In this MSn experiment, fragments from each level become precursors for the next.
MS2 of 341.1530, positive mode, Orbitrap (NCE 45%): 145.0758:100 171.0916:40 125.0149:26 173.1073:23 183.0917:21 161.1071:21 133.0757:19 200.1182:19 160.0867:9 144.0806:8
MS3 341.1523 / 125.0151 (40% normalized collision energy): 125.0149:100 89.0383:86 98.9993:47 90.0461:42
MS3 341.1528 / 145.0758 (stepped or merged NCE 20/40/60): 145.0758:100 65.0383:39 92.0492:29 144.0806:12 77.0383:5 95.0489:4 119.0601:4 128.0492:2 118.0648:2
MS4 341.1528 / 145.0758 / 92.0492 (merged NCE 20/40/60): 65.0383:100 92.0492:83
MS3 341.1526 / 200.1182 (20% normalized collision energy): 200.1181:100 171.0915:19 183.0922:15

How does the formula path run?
C19H22ClN4+, minus C12H16N4 gives C7H6Cl+
C19H22ClN4+, minus C10H13ClN2 gives C9H9N2+, minus C3H3N gives C6H6N+
C19H22ClN4+, minus C7H8ClN gives C12H14N3+
What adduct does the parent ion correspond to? [M+H]+
Empirical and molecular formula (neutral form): C19H21ClN4
Which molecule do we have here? Liproxstatin-1
Putative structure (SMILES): Clc1cccc(CN=C2Nc3ccccc3NC23CCNCC3)c1
